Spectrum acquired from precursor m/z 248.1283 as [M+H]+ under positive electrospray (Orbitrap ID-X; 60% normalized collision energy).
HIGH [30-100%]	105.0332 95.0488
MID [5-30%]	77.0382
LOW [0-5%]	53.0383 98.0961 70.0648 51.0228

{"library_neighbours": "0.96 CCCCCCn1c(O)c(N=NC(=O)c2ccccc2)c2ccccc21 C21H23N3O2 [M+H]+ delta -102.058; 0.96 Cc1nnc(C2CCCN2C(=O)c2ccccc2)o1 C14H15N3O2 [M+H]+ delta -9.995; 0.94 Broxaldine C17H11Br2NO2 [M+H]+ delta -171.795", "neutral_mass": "247.1208", "formula": "C14H17NO3", "diagnostic_ions": "105.0332 = benzoyl, 77.0382 = phenyl", "smiles": "CC1(C(=O)O)CCCN(C(=O)c2ccccc2)C1"}
